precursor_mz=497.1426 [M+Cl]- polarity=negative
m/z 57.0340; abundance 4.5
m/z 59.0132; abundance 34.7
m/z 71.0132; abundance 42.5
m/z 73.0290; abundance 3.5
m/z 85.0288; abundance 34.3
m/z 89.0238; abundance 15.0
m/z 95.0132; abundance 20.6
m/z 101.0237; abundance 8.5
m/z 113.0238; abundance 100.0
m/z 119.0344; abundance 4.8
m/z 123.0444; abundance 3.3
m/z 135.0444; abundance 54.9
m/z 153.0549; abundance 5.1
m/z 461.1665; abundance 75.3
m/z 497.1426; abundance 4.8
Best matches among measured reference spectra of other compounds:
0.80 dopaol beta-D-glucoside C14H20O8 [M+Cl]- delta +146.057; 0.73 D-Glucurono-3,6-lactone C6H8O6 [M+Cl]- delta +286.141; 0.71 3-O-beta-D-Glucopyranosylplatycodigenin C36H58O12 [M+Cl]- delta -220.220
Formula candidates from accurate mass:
C20H30O12 (-1.1 ppm), C23H31N2O4PS (-2.2 ppm), C20H33Cl2N4O2P (+3.0 ppm); 130 CHNOPSFCl formulas within 5 ppm
What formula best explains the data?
C20H30O12
Assign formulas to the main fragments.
135.0444 C8H7O2-, 113.0238 C5H5O3-, 101.0237 C4H5O3-, 95.0132 C5H3O2-, 89.0238 C3H5O3-, 85.0288 C4H5O2-, 71.0132 C3H3O2-, 59.0132 C2H3O2-
State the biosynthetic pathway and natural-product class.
Shikimates and Phenylpropanoids; Phenylethanoids (C6-C2)
Canonical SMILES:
CC1OC(OC2C(O)C(CO)OC(OCCc3ccc(O)c(O)c3)C2O)C(O)C(O)C1O
Any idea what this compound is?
Verbasoside
Which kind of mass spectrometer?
Orbitrap ID-X
Collision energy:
stepped or merged NCE 15/20/60
